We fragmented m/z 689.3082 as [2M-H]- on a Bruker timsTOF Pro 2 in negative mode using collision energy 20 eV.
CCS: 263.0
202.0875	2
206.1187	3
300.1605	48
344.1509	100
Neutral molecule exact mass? 345.1576. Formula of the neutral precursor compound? C19H23NO5. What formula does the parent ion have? C38H45N2O10-. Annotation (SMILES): O=C(O)C1(C(=O)Nc2ccc(OC3CCCCC3O)cc2)CC=CC1. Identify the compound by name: 1-[(4-{[(1R,2R)-2-hydroxycyclohexyl]oxy}phenyl)carbamoyl]cyclopent-3-ene-1-carboxylic acid.
